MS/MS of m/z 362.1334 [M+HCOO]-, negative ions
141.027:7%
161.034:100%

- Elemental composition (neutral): C14H18F3N3O2
- Which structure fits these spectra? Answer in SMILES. O=C(NCC1CCCCC1O)Nc1ccc(C(F)(F)F)nc1
- MS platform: Bruker timsTOF Pro 2
- Energy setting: 40 eV
- Collision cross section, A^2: 251.8
